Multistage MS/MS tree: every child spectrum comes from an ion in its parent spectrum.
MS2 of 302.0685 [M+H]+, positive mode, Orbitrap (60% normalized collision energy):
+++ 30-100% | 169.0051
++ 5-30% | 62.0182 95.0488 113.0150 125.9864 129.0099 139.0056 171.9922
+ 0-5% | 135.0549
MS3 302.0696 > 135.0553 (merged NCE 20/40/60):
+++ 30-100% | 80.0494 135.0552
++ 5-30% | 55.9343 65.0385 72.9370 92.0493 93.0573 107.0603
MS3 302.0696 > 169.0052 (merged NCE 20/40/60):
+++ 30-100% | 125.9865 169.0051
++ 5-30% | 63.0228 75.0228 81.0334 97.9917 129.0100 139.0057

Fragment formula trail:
C15H13ClN3O2+ -(C7H7N3)-> C8H6ClO2+
{"formula": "C15H12ClN3O2", "smiles": "N(C(=O)c1cc(Cl)ccc1OC)c1nc2ccccc2[nH]1"}
